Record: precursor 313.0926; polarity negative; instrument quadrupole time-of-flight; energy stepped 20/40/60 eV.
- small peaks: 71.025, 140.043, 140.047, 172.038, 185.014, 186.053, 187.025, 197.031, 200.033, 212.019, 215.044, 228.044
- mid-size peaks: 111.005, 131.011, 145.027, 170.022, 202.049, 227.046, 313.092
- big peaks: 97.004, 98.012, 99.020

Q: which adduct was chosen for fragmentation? [M-H]-. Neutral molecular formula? C13H13F3N4O2. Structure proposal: Cc1noc(CNC(=O)N(C)Cc2cc(F)c(F)c(F)c2)n1.
